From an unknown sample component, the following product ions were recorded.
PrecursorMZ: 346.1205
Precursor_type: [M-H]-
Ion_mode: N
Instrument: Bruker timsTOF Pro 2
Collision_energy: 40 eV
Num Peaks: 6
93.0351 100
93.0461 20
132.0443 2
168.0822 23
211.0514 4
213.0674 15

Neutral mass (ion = [M-H]-): 346.1205 + 1.0073 = 347.1278 Da.
We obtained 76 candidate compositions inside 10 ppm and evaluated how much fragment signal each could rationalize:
C13H17N9OS +0.3 ppm, 100%
C17H18FN3O4 -1.0 ppm, 100%
C20H17N3O3 +2.3 ppm, 100%
Tie-break: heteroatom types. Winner C20H17N3O3 (+2.3 ppm, RDBE 14); runner-up C13H17N9OS needs more element kinds.
Major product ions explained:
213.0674 C12H9N2O2-, loss of C8H7NO
211.0514 C12H7N2O2-, loss of C8H9NO
93.0461 C5H5N2-, loss of C15H11NO3
93.0351 C6H5O-, loss of C14H11N3O2
Possible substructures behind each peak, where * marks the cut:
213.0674 *Oc1ccc(C(=O)Nc2ccccn2)cc1
211.0514 *Oc1ccc(C(=O)Nc2ccccn2)cc1
93.0461 *Nc1ccccn1
93.0351 *Oc1ccc(*)cc1
Our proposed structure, O=C(COc1ccc(C(=O)Nc2ccccn2)cc1)Nc1ccccc1, matches the formula C20H17N3O3.
